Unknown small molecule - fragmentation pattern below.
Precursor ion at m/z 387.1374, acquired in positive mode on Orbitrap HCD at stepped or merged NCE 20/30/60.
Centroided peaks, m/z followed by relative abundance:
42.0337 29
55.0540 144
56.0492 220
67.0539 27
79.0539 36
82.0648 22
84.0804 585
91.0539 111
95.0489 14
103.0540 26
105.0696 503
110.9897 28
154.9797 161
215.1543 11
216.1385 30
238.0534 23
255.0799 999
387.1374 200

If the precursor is [M+H]+, then M = 387.1374 - 1.0073 = 386.1301 Da.
Mass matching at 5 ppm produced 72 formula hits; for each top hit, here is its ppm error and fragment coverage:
C20H22N2O4S +0.2 ppm, 100%
C18H24F2N2OS2 +0.8 ppm, 100%
C15H23ClN6O2S +2.5 ppm, 100%
C17H23FN2O5S -2.7 ppm, 100%
Rather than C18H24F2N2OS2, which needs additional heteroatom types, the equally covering C20H22N2O4S is selected (+0.2 ppm, RDBE 11).
Assigned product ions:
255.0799 C11H15N2O3S+, loss of C9H8O
216.1385 C14H18NO+, loss of C6H5NO3S
154.9797 C6H3O3S+, loss of C14H20N2O
105.0696 C8H9+, loss of C12H14N2O4S
91.0539 C7H7+, loss of C13H16N2O4S; benzyl/tropylium
84.0804 C5H10N+, loss of C15H13NO4S; tetrahydropyridinium (piperidine type)
79.0539 C6H7+, loss of C14H16N2O4S
56.0492 C3H6N+, loss of C17H17NO4S
55.0540 C4H7+, loss of C16H16N2O4S
These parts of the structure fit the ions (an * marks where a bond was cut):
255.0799 *N1CCC(NC(=O)c2ccc(C(=O)O)s2)CC1
216.1385 *C1CCN(C(=O)CCc2ccccc2)CC1
154.9797 *C(=O)c1ccc(C(=O)O)s1
105.0696 *CCc1ccccc1
In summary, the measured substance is O=C(O)c1ccc(C(=O)NC2CCN(C(=O)CCc3ccccc3)CC2)s1, of composition C20H22N2O4S.
